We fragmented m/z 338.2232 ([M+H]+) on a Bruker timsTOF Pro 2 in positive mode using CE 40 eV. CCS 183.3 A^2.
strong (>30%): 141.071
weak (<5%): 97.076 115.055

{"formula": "C21H27N3O", "rdbe": "10", "smiles": "O=C(CN1CCN(Cc2cccc3ccccc23)CC1)NCC1CC1", "name": "N-(cyclopropylmethyl)-2-{4-[(naphthalen-1-yl)methyl]piperazin-1-yl}acetamide"}
